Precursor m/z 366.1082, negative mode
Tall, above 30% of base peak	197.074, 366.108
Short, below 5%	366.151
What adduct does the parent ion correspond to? [M-H]-. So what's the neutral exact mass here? 367.1166. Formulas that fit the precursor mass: C11H24ClF2N3O4S (+2.9 ppm), C17H19F2N3O2S (-3.1 ppm), C11H19ClFN7O4 (-4.4 ppm); 55 CHNOPSFCl formulas within 5 ppm. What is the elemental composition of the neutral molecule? C17H19F2N3O2S. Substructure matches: amide, benzene ring, thiazole, aryl fluoride. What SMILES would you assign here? CC(C)(C)C(=O)Nc1nc(CC(=O)NCc2c(F)cccc2F)cs1. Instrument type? Orbitrap ID-X. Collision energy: NCE 20%.
